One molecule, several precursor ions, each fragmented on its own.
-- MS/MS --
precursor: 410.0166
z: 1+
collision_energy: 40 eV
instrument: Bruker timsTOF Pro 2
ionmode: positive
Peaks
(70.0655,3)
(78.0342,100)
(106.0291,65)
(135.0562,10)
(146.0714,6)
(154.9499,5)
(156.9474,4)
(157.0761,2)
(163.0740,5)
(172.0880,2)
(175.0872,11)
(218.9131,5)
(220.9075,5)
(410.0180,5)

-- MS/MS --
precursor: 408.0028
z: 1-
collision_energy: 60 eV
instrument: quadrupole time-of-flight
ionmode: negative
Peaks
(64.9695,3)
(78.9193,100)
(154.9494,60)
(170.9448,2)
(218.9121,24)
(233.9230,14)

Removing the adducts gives 409.0093 from 410.0166 as [M+H]+, 409.0101 from 408.0028 as [M-H]-.
1. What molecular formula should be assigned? C16H16BrN3O3S
2. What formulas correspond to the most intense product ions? from the [M+H]+ precursor, 175.0872 C10H11N2O+, 146.0714 C8H8N3+, 135.0562 C7H7N2O+, 106.0291 C6H4NO+, 78.0342 C5H4N+
3. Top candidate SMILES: O=C(c1ccccn1)N1CCC(NS(=O)(=O)c2ccc(Br)cc2)C1
